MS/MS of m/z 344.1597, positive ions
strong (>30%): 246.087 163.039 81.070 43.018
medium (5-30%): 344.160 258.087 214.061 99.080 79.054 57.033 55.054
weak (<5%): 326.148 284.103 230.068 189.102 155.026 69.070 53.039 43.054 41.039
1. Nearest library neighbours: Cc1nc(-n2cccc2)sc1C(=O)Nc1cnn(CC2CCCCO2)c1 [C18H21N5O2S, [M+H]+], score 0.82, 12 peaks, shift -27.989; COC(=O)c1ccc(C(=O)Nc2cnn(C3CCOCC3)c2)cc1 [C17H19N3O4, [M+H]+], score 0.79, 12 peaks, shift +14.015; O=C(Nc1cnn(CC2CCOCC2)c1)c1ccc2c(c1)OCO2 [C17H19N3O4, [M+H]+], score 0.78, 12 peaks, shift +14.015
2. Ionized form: [M+H]+
3. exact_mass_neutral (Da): 343.1532
4. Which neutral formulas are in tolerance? C15H25ClF3NO2 (-0.5 ppm), C18H21N3O4 (-2.3 ppm), C11H21N9O2S (-4.3 ppm), C11H26N3O7P (+4.6 ppm); 25 CHNOPSFCl formulas within 5 ppm
5. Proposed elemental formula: C18H21N3O4
6. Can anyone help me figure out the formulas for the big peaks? 163.039 C9H7O3+, 81.070 C6H9+, 43.018 C2H3O+
7. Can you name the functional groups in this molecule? ester; amide; methoxy; benzene ring; pyrazole
8. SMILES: COC(=O)c1ccc(C(=O)Nc2cnn(CC3CCCCO3)c2)cc1
9. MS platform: Orbitrap ID-X
10. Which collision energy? 45% (normalized)
